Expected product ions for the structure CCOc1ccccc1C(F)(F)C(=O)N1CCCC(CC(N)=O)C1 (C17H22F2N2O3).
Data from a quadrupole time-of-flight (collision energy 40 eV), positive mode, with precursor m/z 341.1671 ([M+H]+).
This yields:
- High: 120.0449 126.0918 [C7H12NO+] 131.0497 [C9H7O+] 148.0761 273.1602 [C16H21N2O2+]
- Mid: 84.0809 [C5H10N+] 107.0497 199.0995
Ion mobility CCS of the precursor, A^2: 170.9
